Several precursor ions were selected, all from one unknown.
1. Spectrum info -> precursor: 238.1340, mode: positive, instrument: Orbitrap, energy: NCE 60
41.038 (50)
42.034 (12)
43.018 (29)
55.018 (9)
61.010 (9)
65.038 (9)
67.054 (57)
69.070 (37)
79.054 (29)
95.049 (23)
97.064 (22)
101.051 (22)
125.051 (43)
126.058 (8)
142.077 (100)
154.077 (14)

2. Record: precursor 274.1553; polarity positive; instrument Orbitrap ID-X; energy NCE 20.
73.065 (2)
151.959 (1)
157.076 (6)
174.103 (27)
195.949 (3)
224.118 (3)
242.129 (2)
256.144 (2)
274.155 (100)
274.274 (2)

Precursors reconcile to 273.1479 from 238.1340 as [M+H-2H2O]+, 273.1480 from 274.1553 as [M+H]+.
Which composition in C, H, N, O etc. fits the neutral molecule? C15H19N3O2. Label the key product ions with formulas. from the [M+H-2H2O]+ precursor, 79.054 C6H7+; 67.054 C5H7+; 65.038 C5H5+; 42.034 C2H4N+; 41.038 C3H5+. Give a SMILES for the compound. COCC(C)C(=O)NCc1ccccc1-n1ccnc1.
